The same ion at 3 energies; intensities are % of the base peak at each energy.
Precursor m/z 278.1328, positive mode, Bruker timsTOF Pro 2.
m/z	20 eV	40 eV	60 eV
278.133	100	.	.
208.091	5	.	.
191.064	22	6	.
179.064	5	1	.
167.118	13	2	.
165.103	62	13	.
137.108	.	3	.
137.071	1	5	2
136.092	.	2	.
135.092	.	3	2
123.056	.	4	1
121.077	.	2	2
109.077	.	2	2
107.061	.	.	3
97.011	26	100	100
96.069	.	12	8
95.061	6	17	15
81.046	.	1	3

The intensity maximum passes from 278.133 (C14H20N3OS+) at low energy to 97.011 (C5H5S+) at high energy.
Adduct	[M+H]+
Fragments	167.118 C9H15N2O+; 165.103 C9H13N2O+; 97.011 C5H5S+; 96.069 C5H8N2+; 95.061 C5H7N2+
Formula	C14H19N3OS
Smiles	Cn1ccnc1C1OCCCC1NCc1ccsc1
